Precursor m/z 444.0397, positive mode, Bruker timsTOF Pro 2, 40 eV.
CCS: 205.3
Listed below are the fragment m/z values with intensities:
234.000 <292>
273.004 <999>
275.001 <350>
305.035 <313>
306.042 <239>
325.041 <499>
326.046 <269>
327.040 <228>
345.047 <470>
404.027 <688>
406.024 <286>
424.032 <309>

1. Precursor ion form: [M+H]+
2. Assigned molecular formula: C18H13ClF3N3O3S
3. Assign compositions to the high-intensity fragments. 424.032 C18H13ClF2N3O3S+; 404.027 C18H12ClFN3O3S+; 273.004 C11H5ClF3N2O+
4. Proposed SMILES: CS(=O)(=O)c1ccc(NC(=O)c2cnn(-c3ccc(Cl)cc3)c2C(F)(F)F)cc1
